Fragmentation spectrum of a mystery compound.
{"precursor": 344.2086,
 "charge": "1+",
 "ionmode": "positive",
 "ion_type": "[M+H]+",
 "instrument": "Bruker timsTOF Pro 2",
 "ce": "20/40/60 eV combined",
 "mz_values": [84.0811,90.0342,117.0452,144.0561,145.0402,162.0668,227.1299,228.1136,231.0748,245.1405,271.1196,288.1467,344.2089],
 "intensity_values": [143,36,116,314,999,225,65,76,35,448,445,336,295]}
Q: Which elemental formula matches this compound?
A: C18H25N5O2
Q: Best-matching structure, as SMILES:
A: CC(C)(C)NC(=O)N1CCC(NC(=O)c2cn3ccccc3n2)CC1
